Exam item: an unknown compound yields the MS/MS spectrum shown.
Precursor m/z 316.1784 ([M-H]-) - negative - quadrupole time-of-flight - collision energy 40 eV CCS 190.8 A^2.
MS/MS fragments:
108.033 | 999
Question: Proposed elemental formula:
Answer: C16H23N5O2
Question: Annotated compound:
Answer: 3-[(1,5-dimethyl-1H-pyrazol-4-yl)methyl]-1-[6-(2-methylpropoxy)pyridin-3-yl]urea
Question: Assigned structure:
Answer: c1(OCC(C)C)ccc(NC(=O)NCc2cnn(C)c2C)cn1
